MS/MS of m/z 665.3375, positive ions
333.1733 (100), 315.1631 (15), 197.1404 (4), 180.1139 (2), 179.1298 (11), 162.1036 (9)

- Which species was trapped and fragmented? [2M+H]+
- Give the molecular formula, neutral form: C17H21FN4O2
- Best-matching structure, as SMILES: Cn1cnnc1C1CC(O)C(CNC(=O)Cc2ccc(F)cc2)C1
- Which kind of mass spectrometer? Bruker timsTOF Pro 2
- Energy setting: 20/40/60 eV combined
- CCS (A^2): 241.9
